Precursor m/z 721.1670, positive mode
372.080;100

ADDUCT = [2M+Na]+
FORMULA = C16H16FN3O3S
RDBE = 10
INSTRUMENT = Bruker timsTOF Pro 2
COLLISION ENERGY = 20 eV
CCS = 290.3
